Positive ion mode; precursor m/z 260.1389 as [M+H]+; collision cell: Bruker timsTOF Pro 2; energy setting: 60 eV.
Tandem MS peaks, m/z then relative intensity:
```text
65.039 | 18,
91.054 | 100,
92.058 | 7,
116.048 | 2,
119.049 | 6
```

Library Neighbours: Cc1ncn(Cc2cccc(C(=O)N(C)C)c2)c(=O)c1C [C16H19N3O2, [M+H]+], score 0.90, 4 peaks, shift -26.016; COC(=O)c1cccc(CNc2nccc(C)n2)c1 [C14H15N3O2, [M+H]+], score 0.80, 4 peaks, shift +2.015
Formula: C14H17N3O2
Fragments: 119.049 C8H7O+; 91.054 C7H7+
Groups: amide, benzene ring
Smiles: Cc1noc(C(C)(C)NC(=O)c2ccccc2C)n1
